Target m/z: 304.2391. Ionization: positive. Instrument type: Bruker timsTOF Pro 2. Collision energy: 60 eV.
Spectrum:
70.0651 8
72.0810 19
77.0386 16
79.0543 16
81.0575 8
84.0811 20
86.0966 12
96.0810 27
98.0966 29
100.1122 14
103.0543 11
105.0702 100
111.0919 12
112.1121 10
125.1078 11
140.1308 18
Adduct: [M+H]+
Formula: C18H29N3O
Smiles: CCN1CCCN(CC(=O)NCc2cccc(C)c2)C(C)C1
